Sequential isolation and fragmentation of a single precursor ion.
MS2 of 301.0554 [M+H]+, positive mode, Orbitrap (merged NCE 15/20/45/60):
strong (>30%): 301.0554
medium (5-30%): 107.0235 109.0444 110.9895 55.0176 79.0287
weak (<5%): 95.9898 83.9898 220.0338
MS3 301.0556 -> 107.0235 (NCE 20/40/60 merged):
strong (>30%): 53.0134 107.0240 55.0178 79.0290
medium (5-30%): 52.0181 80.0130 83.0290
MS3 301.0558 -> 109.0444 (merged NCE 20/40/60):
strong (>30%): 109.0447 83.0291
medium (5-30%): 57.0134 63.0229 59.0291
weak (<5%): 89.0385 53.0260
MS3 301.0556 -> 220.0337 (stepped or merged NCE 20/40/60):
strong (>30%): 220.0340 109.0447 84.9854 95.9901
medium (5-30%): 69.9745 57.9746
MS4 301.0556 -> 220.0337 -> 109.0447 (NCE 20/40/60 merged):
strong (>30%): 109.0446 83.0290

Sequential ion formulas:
C14H10FN4OS+ -(C7H4N4OS)-> C7H6F+
formula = C14H9FN4OS
smiles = Fc1ccc(Cc2nnc3sc(-c4ccco4)nn23)cc1
